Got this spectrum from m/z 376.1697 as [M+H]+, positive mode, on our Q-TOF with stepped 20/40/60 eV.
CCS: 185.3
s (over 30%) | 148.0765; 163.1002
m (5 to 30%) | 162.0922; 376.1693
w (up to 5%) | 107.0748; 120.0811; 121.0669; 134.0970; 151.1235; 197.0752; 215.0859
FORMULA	C19H25N3O3S
SMILES	CCc1nc(S(=O)(=O)N2CCOc3c(C)cc(C)cc32)cn1CC1CC1
